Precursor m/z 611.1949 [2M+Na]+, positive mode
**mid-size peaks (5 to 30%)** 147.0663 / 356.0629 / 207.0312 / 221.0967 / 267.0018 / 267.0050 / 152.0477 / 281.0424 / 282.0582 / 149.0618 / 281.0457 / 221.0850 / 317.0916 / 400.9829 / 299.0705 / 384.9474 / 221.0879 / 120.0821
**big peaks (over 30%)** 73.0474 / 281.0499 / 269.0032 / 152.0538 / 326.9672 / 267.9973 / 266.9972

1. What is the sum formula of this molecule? C14H18N2O3S
2. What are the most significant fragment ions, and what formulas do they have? 152.0538 C8H10NS+, 120.0821 C8H10N+
3. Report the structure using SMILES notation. COC(=O)C1CC1C(=O)NC1(c2nccs2)CCCC1
4. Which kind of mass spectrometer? Bruker timsTOF Pro 2
5. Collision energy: 60 eV
6. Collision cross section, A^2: 230.6
